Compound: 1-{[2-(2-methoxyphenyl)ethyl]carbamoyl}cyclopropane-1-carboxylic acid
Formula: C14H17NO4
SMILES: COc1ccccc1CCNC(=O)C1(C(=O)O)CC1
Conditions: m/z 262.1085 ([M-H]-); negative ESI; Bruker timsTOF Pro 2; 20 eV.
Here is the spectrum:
84.0462 999
106.0433 103
121.0659 64
186.0931 81
218.1187 58
262.1093 456
